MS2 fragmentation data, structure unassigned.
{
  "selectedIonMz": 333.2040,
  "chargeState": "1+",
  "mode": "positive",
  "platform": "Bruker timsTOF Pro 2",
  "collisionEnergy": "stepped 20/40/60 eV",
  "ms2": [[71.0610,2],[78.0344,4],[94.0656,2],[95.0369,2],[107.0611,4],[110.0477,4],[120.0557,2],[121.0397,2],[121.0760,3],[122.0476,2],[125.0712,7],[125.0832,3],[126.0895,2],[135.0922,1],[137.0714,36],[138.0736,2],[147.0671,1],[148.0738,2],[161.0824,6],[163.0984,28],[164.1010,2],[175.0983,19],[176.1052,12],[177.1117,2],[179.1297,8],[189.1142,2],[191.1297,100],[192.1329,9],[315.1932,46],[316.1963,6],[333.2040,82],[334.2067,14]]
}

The [M+H]+ assignment implies a neutral mass of 333.2040 - 1.0073 = 332.1967 Da.
10 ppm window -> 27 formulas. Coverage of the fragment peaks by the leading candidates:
C16H24N6O2 +2.0 ppm, 93%
C15H28N2O6 +6.0 ppm, 73%
C20H28O4 -6.1 ppm, 67%
C11H22F2N10 -9.0 ppm, 56%
The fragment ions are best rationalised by C16H24N6O2 (delta +2.0 ppm, RDBE 8).
How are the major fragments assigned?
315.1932 C16H23N6O+, loss of water (H2O)
191.1297 C10H15N4+, loss of C6H10N2O2
179.1297 C9H15N4+, loss of C7H10N2O2
175.0983 C9H11N4+, loss of C7H14N2O2
163.0984 C8H11N4+, loss of C8H14N2O2
137.0714 C7H9N2O+, loss of C9H16N4O
125.0712 C6H9N2O+, loss of C10H16N4O
Interpreted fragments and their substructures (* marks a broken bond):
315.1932 *C1CC(c2nnc(N(C)C)[nH]2)CC1CNc1ncccc1OC
191.1297 *CC1CC(c2nnc(N(C)C)[nH]2)CC1*
179.1297 *C1CC(c2nnc(N(C)C)[nH]2)CC1*
175.0983 *C1CC(c2nnc(N(C)C)[nH]2)CC1*
Compound: c1(NCC2CC(c3nnc(N(C)C)[nH]3)CC2O)ncccc1OC; Formula: C16H24N6O2
